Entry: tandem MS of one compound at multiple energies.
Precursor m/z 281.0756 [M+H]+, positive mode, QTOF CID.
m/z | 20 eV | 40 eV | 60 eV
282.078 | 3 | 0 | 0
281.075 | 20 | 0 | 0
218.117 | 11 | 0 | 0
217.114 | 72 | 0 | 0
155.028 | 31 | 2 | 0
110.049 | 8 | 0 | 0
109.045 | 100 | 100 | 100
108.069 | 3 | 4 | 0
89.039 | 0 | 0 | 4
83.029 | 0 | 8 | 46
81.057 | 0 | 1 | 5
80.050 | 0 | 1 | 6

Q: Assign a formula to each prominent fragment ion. 155.028 C6H7N2OS+, 109.045 C7H6F+
From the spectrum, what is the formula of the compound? C13H13FN2O2S
Deduced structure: O=S(=O)(Cc1cccc(F)c1)Nc1cccc(C)n1
